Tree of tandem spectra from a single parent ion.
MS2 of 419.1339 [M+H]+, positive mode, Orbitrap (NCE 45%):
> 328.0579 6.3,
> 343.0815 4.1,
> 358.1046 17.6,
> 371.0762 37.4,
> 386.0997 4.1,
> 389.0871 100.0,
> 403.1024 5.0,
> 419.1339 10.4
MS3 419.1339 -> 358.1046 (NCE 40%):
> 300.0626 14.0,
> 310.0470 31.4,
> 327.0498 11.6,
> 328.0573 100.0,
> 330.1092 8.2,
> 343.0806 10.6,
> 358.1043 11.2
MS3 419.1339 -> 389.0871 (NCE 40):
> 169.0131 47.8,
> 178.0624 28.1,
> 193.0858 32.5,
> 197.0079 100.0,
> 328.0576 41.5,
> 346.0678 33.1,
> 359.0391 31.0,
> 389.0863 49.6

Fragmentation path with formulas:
C21H23O9+ -(C2H5O2)-> C19H18O7+
C21H23O9+ -(C2H6)-> C19H17O9+
{"formula": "C21H22O9", "smiles": "COc1cc(-c2cc(=O)c3c(O)c(OC)c(OC)c(OC)c3o2)cc(OC)c1OC", "name": "Gardenin A"}
